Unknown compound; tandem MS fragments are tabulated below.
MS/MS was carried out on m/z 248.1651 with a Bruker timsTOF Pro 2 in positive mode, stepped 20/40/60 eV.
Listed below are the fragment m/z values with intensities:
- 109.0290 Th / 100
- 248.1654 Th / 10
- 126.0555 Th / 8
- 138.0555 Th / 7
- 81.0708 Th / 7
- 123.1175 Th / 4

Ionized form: [M+H-H2O]+
Exact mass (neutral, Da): 265.1678
Propose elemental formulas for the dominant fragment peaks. 138.0555 C7H8NO2+, 126.0555 C6H8NO2+, 109.0290 C6H5O2+
Anyone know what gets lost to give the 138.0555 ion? C8H14
Identify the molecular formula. C15H23NO3
Calculate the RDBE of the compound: 5
Which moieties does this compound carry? amide, alcohol, furan
Structure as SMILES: Cc1occc1C(=O)NCC(C)(O)C1CCCCC1
